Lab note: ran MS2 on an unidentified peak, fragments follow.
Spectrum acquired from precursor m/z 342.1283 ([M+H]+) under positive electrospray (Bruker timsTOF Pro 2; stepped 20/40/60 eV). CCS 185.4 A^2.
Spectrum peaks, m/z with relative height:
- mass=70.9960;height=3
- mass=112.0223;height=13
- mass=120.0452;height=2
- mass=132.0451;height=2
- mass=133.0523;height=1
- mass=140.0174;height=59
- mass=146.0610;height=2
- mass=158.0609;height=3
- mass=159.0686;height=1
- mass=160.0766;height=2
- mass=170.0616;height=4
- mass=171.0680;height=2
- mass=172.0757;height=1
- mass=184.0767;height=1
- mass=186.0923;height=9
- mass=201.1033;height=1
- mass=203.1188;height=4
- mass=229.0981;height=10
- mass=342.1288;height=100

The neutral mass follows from [M+H]+ as 342.1283 - 1.0073 = 341.1210 Da.
63 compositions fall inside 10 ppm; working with C18H19N3O2S (+3.6 ppm; RDBE 11).
Product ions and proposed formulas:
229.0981 C13H13N2O2+, loss of C5H7NS
203.1188 C12H15N2O+, loss of C6H5NOS
186.0923 C12H12NO+, loss of C6H8N2OS
170.0616 C11H8NO+, loss of C7H12N2OS
158.0609 C10H8NO+, loss of C8H12N2OS
140.0174 C6H6NOS+, loss of C12H14N2O
112.0223 C5H6NS+, loss of C13H14N2O2
Which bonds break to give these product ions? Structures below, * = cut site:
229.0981 *C(=O)N1CCC(c2nc3ccccc3o2)CC1
203.1188 *N1CCC(c2nc3ccccc3o2)CC1
186.0923 *CCC(CC*)c1nc2ccccc2o1
140.0174 *C(=O)c1sc(C)nc1C
Formula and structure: C18H19N3O2S; Cc1nc(C)c(C(=O)N2CCC(c3nc4ccccc4o3)CC2)s1
